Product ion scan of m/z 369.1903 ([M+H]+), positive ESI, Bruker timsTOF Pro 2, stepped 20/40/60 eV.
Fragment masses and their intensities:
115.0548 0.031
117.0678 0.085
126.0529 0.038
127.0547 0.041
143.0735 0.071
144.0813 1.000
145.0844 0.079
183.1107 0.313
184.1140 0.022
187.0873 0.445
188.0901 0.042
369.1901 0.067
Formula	C18H23F3N4O
Smiles	CC1CN(C(=O)NCCc2cc3ccccc3[nH]2)CCN1CC(F)(F)F
